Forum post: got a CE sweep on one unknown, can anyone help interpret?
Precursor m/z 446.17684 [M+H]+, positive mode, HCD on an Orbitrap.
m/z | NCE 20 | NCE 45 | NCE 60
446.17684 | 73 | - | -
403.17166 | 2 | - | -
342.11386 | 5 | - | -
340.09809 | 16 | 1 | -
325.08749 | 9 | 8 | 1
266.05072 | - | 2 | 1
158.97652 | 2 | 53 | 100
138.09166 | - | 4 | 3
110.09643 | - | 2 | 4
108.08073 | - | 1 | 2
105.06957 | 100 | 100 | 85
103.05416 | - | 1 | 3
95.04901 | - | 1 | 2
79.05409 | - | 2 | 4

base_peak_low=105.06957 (C8H9+); base_peak_high=158.97652 (C7H5Cl2+)
Formula: C24H29Cl2N3O
Class: Organoheterocyclic compounds > Azaspirodecane derivatives
Smiles: Cc1ccc(CNC(=O)N2CCCC3(CCN(Cc4ccc(Cl)c(Cl)c4)C3)C2)cc1
